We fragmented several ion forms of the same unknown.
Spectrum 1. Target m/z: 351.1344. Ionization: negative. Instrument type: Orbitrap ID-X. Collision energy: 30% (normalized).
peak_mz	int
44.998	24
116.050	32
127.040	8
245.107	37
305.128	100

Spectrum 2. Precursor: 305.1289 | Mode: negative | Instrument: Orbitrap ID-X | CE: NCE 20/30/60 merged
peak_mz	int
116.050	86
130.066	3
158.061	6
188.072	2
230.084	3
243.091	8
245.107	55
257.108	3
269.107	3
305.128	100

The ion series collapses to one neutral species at 306.1362 from 351.1344 as [M+HCOO]-, 306.1362 from 305.1289 as [M-H]-.
formula	C19H18N2O2
fragments	from the [M+HCOO]- precursor, 305.128 C19H17N2O2-, 245.107 C17H13N2-, 116.050 C8H6N-
smiles	OCC(O)C(c1c[nH]c2ccccc12)c1c[nH]c2ccccc12
name	Fusarindole B
